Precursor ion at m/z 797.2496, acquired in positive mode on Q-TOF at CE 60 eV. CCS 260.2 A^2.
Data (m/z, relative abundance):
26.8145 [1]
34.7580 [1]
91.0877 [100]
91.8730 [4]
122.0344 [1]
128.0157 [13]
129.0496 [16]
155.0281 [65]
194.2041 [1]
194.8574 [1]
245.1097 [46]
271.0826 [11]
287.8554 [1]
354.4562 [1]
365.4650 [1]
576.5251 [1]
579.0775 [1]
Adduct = [2M+H]+
Formula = C15H22N6O3S2
Name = 3-(4,5-dimethyl-1,3-thiazol-2-yl)-1-(3-{[(4,5-dimethyl-1,3-thiazol-2-yl)carbamoyl]amino}-2-hydroxypropyl)urea
Smiles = Cc1nc(NC(=O)NCC(O)CNC(=O)Nc2nc(C)c(C)s2)sc1C
